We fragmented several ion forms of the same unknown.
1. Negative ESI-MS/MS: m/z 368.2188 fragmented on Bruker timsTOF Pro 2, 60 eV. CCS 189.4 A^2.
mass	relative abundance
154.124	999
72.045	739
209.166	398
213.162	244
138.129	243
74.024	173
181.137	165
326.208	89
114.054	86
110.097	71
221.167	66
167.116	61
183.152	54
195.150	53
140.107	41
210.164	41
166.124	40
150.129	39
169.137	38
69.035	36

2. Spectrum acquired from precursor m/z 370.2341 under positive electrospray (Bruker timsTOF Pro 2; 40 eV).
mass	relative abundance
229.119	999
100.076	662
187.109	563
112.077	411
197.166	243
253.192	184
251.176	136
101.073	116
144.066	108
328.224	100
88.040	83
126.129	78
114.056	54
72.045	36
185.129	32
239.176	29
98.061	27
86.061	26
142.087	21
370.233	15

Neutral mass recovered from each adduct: 369.2261 from 368.2188 as [M-H]-, 369.2268 from 370.2341 as [M+H]+.
1. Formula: C18H31N3O5
2. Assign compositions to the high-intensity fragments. from the [M+H]+ precursor, 229.119 C10H17N2O4+; 197.166 C11H21N2O+; 187.109 C8H15N2O3+; 112.077 C6H10NO+; 100.076 C5H10NO+
3. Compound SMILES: CC(=O)N(CC(=O)O)CC1CN(CC(=O)NC2CCC(C)CC2)CCO1
